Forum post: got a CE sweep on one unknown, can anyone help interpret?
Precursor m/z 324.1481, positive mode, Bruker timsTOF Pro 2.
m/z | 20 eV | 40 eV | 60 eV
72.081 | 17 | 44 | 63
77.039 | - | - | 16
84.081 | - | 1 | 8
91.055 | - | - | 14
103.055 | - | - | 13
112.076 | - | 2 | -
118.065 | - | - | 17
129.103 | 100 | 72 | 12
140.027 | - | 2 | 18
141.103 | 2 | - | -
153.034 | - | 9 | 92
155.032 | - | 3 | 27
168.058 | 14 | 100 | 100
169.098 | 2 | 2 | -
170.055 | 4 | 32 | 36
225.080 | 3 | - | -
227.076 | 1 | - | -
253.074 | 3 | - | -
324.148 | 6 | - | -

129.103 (C6H13N2O+) rules the low-energy spectrum, and 168.058 (C9H11ClN+) rules the high-energy one.
ADDUCT: [M+H]+
FRAGMENTS: 168.058 C9H11ClN+; 140.027 C7H7ClN+; 129.103 C6H13N2O+; 118.065 C8H8N+; 103.055 C8H7+; 91.055 C7H7+; 77.039 C6H5+; 72.081 C4H10N+
FORMULA: C16H22ClN3O2
SMILES: c1cc(CC)c(Cl)cc1NCC(=O)NCC(=O)N1CCCC1
